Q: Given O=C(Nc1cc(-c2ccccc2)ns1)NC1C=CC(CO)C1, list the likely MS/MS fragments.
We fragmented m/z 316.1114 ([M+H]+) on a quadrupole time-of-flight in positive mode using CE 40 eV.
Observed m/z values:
above 30% of base peak: 177.049 [C9H9N2S+]	203.028 [C10H7N2OS+]
5-30%: 79.054 [C6H7+]	179.045	74.006	150.037
below 5%: 205.025	77.039 [C6H5+]	160.022 [C9H6NS+]	99.985	220.054 [C10H10N3OS+]
